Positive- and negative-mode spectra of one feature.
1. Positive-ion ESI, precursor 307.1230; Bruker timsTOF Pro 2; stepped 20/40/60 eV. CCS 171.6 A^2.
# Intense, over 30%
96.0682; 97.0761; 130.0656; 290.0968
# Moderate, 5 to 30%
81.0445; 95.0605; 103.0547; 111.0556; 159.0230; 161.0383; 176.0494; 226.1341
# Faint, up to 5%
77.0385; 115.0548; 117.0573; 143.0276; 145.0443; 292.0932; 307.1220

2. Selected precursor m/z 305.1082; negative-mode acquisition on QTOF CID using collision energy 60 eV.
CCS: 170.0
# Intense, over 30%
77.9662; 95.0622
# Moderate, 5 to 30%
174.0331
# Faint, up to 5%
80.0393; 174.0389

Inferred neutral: 306.1157 from 307.1230 as [M+H]+, 306.1155 from 305.1082 as [M-H]-
1. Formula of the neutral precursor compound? C14H18N4O2S
2. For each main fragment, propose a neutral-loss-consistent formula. from the [M-H]- precursor, 174.0331 C5H8N3O2S-; 95.0622 C5H7N2-; 80.0393 C4H4N2-; 77.9662 NO2S-
3. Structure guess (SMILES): O=S(=O)(NC1Cc2ccccc2C1N)c1cnc(C)n1C
